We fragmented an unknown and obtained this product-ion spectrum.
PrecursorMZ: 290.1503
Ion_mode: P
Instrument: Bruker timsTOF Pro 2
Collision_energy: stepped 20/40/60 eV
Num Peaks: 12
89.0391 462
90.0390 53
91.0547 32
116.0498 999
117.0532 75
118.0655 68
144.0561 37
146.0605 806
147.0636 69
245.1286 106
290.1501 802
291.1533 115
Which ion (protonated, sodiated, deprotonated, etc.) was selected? [M+H]+. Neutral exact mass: 289.1426. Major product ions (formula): 245.1286 C14H17N2O2+; 146.0605 C9H8NO+; 118.0655 C8H8N+; 116.0498 C8H6N+; 89.0391 C7H5+. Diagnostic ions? 91.0547 = benzyl/tropylium. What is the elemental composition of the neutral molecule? C15H19N3O3. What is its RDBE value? 8. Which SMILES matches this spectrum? N#Cc1ccc(OC)c(CN2CCCC(O)(C(N)=O)C2)c1.
